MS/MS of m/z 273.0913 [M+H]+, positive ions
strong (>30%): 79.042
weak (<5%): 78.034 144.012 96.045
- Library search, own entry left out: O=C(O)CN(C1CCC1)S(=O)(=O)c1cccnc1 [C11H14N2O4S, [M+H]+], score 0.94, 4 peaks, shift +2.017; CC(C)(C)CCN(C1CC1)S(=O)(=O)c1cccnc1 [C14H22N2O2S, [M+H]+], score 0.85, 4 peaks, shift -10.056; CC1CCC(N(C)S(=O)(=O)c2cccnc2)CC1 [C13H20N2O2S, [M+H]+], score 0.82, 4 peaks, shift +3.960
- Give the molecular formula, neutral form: C11H16N2O4S
- Peak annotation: 79.042 C5H5N+, 78.034 C5H4N+
- Which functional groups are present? carboxylic acid, sulfonamide, pyridine
- Annotation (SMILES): CCC(C)N(CC(=O)O)S(=O)(=O)c1cccnc1
- MS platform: Bruker timsTOF Pro 2
- Which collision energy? 60 eV
- CCS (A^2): 159.0
